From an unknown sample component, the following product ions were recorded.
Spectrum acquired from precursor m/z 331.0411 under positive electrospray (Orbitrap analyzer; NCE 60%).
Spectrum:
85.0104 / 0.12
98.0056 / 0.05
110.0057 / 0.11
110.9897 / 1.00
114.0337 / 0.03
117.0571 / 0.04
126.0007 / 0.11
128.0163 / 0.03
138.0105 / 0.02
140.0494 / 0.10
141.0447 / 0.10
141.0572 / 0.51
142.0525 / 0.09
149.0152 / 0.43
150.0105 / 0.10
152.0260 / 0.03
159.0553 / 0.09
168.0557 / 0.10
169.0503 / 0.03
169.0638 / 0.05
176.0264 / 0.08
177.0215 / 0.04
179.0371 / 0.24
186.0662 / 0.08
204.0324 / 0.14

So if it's [M+H]+, the molecule itself is 331.0411 - 1.0073 = 330.0338 Da.
Mass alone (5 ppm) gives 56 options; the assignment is C15H11ClN4OS, error -1.2 ppm, RDBE 12.
Which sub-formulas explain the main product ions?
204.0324 C10H7ClN3+, loss of C5H5NOS
179.0371 C9H8ClN2+, loss of C6H4N2OS
168.0557 C10H6N3+, loss of C5H6ClNOS
126.0007 C5H4NOS+, loss of C10H8ClN3
110.9897 C5H3OS+, loss of C10H9ClN4
110.0057 C5H4NS+, loss of C10H8ClN3O
85.0104 C4H5S+, loss of C11H7ClN4O
The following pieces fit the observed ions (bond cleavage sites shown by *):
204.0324 *N=Cc1cn[nH]c1-c1ccc(Cl)cc1
179.0371 *c1cn[nH]c1-c1ccc(Cl)cc1
168.0557 *N=Cc1cn[nH]c1-c1ccc(*)cc1
126.0007 *NC(=O)c1cccs1
Compound: O=C(NN=Cc1cn[nH]c1-c1ccc(Cl)cc1)c1cccs1; Formula: C15H11ClN4OS
